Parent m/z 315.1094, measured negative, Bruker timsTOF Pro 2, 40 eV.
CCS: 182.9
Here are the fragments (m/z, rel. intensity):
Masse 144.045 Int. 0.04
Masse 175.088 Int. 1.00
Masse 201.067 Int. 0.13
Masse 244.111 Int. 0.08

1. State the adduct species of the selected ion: [M-H]-
2. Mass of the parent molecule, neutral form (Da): 316.1172
3. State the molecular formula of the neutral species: C15H16N4O4
4. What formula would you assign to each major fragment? 244.111 C13H14N3O2-; 201.067 C11H9N2O2-; 175.088 C10H11N2O-; 144.045 C9H6NO-
5. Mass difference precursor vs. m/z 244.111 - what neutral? C2HNO2
6. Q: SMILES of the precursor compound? CN1CCc2ccc(NC(=O)CN3CC(=O)NC3=O)cc2C1=O
